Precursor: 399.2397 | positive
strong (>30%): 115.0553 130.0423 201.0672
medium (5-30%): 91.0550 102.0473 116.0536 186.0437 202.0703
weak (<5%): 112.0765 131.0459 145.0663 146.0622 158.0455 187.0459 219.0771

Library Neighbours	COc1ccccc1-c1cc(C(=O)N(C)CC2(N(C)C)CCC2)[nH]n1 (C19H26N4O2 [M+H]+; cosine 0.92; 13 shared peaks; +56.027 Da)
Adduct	[M+H]+
Candidate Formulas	C22H30N4O3 (+1.6 ppm), C14H34N6O5S (+3.2 ppm), C22H30F4N2 (-5.2 ppm), C19H31F5N2O (-8.1 ppm), C10H27F5N10O (+8.7 ppm); 60 CHNOPSFCl formulas within 10 ppm
Formula	C22H30N4O3
Smiles	COc1ccccc1-c1cc(C(=O)N2CCC(C(=O)NC(C)C(C)C)CC2)[nH]n1
Instrument	Bruker timsTOF Pro 2
Collision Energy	60 eV
Ccs	205.4
